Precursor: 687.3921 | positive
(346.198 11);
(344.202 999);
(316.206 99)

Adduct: [2M+H]+
Formula: C16H29N3O3S
Precursor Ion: C32H59N6O6S2+
Fragments: 316.206 C15H30N3O2S+
Name: 1-(1-cyclohexylmethanesulfonylpiperidin-3-yl)piperazin-2-one
Smiles: O=C1CNCCN1C1CCCN(S(=O)(=O)CC2CCCCC2)C1
Instrument: Bruker timsTOF Pro 2
Collision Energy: 40 eV
Ccs: 261.3
